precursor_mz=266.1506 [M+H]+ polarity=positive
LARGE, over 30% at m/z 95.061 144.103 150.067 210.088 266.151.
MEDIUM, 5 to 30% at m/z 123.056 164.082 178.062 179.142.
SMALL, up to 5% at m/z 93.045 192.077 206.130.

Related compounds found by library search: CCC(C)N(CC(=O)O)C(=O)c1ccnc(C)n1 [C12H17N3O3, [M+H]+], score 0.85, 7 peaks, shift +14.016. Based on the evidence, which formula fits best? C13H19N3O3. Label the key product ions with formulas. 210.088 C9H12N3O3+; 178.062 C8H8N3O2+; 150.067 C7H8N3O+; 144.103 C7H14NO2+; 95.061 C5H7N2+. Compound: methyl 2-[N-(butan-2-yl)-1-(2-methylpyrimidin-4-yl)formamido]acetate. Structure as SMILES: CCC(C)N(CC(=O)OC)C(=O)c1ccnc(C)n1. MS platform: Bruker timsTOF Pro 2. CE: 20 eV. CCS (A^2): 163.2.
